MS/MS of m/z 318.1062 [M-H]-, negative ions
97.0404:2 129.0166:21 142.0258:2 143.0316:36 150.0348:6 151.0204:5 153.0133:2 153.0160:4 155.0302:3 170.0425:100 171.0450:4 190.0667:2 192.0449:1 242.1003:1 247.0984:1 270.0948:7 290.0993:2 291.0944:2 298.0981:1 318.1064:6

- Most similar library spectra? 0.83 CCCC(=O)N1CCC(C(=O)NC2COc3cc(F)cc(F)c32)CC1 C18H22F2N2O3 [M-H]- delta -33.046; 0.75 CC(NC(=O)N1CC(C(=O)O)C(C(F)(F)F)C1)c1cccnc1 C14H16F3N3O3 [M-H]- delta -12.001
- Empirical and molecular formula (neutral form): C16H15F2N3O2
- Major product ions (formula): 170.0425 C8H6F2NO-; 143.0316 C7H5F2O-; 129.0166 C6H3F2O-
- Can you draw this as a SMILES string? C#CCCC1(CCC(=O)NC2COc3cc(F)cc(F)c32)N=N1
- Which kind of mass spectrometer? Bruker timsTOF Pro 2
- Which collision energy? 20 eV
- CCS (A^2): 168.2
